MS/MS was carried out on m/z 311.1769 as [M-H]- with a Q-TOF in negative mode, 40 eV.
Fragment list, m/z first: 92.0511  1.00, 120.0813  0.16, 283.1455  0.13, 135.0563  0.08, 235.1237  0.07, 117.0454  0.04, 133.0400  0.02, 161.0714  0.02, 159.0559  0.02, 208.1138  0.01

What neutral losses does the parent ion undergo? C2H4 (ethylene) to 283.1455
Assigned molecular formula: C19H24N2O2
Enter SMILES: Cc1cccc(CC(CO)NC(=O)c2cc[nH]c2C2CCC2)c1
